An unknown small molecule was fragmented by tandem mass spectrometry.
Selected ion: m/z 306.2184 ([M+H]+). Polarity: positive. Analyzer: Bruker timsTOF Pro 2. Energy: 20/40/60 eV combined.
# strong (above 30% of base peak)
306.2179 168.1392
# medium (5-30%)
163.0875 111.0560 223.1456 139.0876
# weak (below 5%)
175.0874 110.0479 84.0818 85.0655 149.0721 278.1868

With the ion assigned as [M+H]+, the free molecule has mass 306.2184 - 1.0073 = 305.2111.
At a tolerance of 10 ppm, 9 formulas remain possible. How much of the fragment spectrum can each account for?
C14H28FN3O3 -1.1 ppm, 58%
C17H27N3O2 +2.6 ppm, 100%
C15H32NO3P -2.8 ppm, 58%
C10H24FN9O +7.7 ppm, 78%
Note: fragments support C17H27N3O2 best. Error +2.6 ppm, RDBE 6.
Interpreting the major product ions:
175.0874 C10H11N2O+, loss of C7H17NO
168.1392 C10H18NO+, loss of C7H10N2O
163.0875 C9H11N2O+, loss of C8H17NO
139.0876 C7H11N2O+, loss of C10H17NO
111.0560 C5H7N2O+, loss of C12H21NO
Give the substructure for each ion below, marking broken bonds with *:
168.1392 *C1CCN(C(=O)C(C)(C)C)CC1
139.0876 *Nc1cccnc1OCC
111.0560 *Nc1cccnc1O*
The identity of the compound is CCOc1ncccc1NC1CCN(C(=O)C(C)(C)C)CC1, formula C17H27N3O2.
